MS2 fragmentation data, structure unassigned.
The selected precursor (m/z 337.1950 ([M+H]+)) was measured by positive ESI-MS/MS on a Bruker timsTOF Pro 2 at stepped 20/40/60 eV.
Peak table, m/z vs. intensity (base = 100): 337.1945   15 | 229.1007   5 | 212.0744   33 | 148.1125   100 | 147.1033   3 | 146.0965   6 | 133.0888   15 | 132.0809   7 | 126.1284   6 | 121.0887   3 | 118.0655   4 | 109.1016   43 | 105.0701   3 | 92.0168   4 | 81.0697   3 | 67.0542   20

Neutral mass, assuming [M+H]+: 337.1950 - 1.0073 = 336.1877 Da.
32 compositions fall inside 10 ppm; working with C18H28N2O2S (+1.7 ppm; RDBE 6).
Reading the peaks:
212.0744 C10H14NO2S+, loss of C8H15N
148.1125 C10H14N+, loss of C8H15NO2S
133.0888 C9H11N+, loss of C9H18NO2S
132.0809 C9H10N+, loss of C9H19NO2S
126.1284 C8H16N+, loss of C10H13NO2S
109.1016 C8H13+, loss of C10H16N2O2S
67.0542 C5H7+, loss of C13H22N2O2S
The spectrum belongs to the C18H28N2O2S compound C1CC2(CCCC2)C1NC(C)c1ccc(S(=O)(=O)N(C)C)cc1.
